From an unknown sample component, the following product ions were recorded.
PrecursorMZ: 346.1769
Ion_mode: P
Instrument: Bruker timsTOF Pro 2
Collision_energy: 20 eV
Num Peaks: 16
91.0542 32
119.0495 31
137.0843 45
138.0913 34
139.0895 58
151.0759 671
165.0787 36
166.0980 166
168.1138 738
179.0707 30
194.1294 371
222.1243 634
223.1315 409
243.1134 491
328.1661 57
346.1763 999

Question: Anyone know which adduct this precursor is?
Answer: [M+H]+
Question: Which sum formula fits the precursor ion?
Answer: C18H24N3O4+
Question: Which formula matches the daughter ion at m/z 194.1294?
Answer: C10H16N3O+
Question: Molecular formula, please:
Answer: C18H23N3O4
Question: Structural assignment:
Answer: COc1ccc(OC(C)C(=O)N2CCCC(c3nc(C)no3)C2)cc1
